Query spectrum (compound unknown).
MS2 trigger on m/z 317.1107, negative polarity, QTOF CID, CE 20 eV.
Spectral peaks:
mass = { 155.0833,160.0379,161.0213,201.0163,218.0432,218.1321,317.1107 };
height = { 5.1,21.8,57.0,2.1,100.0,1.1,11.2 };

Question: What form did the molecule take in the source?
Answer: [M-H]-
Question: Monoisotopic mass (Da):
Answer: 318.1191
Question: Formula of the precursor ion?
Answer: C14H16F3N2O3-
Question: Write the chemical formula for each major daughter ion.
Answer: 218.0432 C9H7F3NO2-
Question: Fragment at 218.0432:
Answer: C9H7F3NO2-
Question: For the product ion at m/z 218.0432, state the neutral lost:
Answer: C5H9NO
Question: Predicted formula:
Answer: C14H17F3N2O3
Question: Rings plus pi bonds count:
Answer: 6
Question: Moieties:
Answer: amide; urea; benzene ring; trifluoromethyl
Question: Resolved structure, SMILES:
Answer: CC(C)(C)NC(=O)NC(=O)COc1cccc(C(F)(F)F)c1
